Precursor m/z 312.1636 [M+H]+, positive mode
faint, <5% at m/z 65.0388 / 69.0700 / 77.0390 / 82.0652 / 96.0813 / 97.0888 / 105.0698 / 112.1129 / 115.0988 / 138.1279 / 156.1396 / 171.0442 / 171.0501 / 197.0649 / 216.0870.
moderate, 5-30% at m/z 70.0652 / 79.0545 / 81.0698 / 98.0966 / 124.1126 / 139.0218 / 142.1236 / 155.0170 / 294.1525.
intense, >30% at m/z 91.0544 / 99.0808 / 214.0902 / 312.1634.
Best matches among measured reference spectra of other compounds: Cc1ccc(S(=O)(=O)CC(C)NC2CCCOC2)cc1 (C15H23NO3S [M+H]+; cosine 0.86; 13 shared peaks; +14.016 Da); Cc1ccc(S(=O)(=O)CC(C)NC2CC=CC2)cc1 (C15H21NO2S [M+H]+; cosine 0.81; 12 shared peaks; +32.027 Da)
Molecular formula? C16H25NO3S
Assign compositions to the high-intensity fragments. 294.1525 C16H24NO2S+; 214.0902 C10H16NO2S+; 155.0170 C7H7O2S+; 99.0808 C6H11O+; 91.0544 C7H7+
Neutral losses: H2O (water) to 294.1525
Annotated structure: Cc1ccc(S(=O)(=O)CC(C)NCC2(C)CCCO2)cc1
What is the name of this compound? [1-(4-methylbenzenesulfonyl)propan-2-yl][(2-methyloxolan-2-yl)methyl]amine
Which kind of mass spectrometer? Bruker timsTOF Pro 2
Which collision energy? stepped 20/40/60 eV
CCS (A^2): 175.4
